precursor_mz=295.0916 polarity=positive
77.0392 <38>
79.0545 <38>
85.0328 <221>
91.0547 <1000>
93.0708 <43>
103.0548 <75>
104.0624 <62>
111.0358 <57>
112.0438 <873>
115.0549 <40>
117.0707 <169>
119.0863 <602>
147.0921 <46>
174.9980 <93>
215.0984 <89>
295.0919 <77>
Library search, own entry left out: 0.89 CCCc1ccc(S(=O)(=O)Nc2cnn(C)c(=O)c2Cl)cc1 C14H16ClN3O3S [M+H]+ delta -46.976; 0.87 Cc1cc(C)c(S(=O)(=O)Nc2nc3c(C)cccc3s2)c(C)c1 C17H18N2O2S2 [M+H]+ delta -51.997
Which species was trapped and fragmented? [M+H]+
Formulas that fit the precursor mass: C14H15FN2O2S (+1.7 ppm), C12H17F2O4P (+3.6 ppm), C12H19ClO6 (-9.2 ppm); 48 CHNOPSFCl formulas within 10 ppm
Give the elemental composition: C14H15FN2O2S
Double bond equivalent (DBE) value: 8
Structure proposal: C(C)(C)c1cccc(S(=O)(=O)Nc2ccncc2F)c1
Which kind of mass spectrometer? Bruker timsTOF Pro 2
Collision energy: 40 eV
CCS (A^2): 171.3
